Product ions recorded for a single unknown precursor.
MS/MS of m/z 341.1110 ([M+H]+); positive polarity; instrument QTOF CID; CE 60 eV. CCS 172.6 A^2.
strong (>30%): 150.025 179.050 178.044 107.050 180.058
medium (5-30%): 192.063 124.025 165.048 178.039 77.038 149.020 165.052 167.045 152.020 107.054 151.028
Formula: C14H20N4O2S2
Smiles: Cc1csc2ncnc(N3CCN(CCS(C)(=O)=O)CC3)c12
